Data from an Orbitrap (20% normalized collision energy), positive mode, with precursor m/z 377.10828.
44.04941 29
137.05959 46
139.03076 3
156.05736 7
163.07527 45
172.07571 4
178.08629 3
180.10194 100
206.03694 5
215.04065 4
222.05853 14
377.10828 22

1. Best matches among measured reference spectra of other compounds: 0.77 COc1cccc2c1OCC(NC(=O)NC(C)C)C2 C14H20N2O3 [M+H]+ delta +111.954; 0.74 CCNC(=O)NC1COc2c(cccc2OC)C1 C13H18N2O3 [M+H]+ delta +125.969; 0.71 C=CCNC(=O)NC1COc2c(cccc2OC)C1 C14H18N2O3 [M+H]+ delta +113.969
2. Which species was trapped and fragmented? [M+H]+
3. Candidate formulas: C19H21ClN2O2S (-0.6 ppm), C15H19F3N4S2 (+1.8 ppm), C10H22Cl2N6O5 (-5.0 ppm); 71 CHNOPSFCl formulas within 5 ppm
4. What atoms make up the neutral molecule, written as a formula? C19H21ClN2O2S
5. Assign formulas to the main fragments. 222.05853 C11H12NO2S+; 215.04065 C9H12ClN2S+; 180.10194 C10H14NO2+; 163.07527 C10H11O2+; 156.05736 C8H11ClN+; 139.03076 C8H8Cl+; 137.05959 C8H9O2+; 44.04941 C2H6N+
6. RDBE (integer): 10
7. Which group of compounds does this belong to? Organoheterocyclic compounds > Benzazepines
8. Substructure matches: phenol, benzene ring, aryl chloride
9. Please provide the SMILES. c1cc(CCNC(=S)N2CCCc3cc(O)c(O)cc3C2)ccc1Cl
10. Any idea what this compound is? TO0A0464
